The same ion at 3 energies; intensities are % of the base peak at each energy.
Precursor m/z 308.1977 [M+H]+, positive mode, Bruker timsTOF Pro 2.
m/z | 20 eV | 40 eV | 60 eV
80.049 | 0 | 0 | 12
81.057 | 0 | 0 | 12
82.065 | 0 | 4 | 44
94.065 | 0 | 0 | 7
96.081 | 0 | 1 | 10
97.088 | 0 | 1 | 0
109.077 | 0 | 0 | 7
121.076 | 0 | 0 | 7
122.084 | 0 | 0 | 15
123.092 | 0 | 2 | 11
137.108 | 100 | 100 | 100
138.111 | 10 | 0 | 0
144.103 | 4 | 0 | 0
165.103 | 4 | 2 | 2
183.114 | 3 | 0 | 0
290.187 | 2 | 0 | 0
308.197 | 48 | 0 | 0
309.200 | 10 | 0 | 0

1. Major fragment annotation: 137.108 C8H13N2+; 123.092 C7H11N2+; 122.084 C7H10N2+; 96.081 C6H10N+; 82.065 C5H8N+; 81.057 C5H7N+; 80.049 C5H6N+
2. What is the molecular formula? C16H25N3O3
3. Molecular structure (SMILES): Cc1nn(C)c(C)c1C(C)C(=O)N(CC(C)C(=O)O)C1CC1
4. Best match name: 3-[N-cyclopropyl-2-(1,3,5-trimethyl-1H-pyrazol-4-yl)propanamido]-2-methylpropanoic acid
